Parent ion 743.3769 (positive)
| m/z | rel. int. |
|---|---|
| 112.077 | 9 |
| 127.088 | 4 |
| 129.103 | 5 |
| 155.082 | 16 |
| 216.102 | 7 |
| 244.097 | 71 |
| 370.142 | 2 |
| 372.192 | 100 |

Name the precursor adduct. [2M+H]+
MolecularFormula: C20H25N3O4
Major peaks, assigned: 372.192 C20H26N3O4+, 244.097 C14H14NO3+, 216.102 C13H14NO2+, 155.082 C7H11N2O2+, 112.077 C6H10NO+
Enter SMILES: CCOc1cc2c(c3[nH]c(C(=O)N4CCC(C(N)=O)CC4)cc13)OC(C)C2
Instrument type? Bruker timsTOF Pro 2
Which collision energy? 20/40/60 eV combined
CCS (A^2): 267.0
